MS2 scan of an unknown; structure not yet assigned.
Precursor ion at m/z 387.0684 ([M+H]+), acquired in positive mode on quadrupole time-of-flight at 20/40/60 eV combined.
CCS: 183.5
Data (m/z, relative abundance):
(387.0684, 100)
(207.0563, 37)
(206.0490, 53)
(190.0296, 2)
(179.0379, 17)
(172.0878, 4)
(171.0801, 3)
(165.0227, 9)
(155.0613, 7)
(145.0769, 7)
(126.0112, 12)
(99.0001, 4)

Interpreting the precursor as [M+H]+ gives M = 387.0684 - 1.0073, i.e. 386.0611 Da.
215 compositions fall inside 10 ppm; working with C18H15ClN4O2S (+1.8 ppm; RDBE 13).
Peak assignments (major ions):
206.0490 C10H9ClN3+, loss of C8H7NO2S
172.0878 C10H10N3+, loss of C8H6ClNO2S
155.0613 C10H7N2+, loss of C8H9ClN2O2S
Which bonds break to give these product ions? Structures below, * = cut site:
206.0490 *Nc1cc(C)nn1-c1ccc(Cl)cc1
172.0878 *Nc1cc(C)nn1-c1ccc(*)cc1
155.0613 *c1ccc(-n2nc(C)cc2*)cc1
So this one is N-[1-(4-chlorophenyl)-3-methyl-1H-pyrazol-5-yl]-3-(cyanomethyl)benzene-1-sulfonamide, C18H15ClN4O2S, with SMILES Clc1ccc(-n2nc(C)cc2NS(=O)(=O)c2cccc(CC#N)c2)cc1.
Similar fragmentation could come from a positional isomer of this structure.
